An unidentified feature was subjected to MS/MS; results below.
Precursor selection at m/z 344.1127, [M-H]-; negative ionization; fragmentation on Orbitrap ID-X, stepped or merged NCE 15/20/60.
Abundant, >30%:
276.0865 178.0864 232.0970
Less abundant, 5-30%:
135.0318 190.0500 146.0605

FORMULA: C18H19NO6
SMILES: CCCOC(=O)c1ccc(NC(=O)C2C3C=CC(O3)C2C(=O)O)cc1
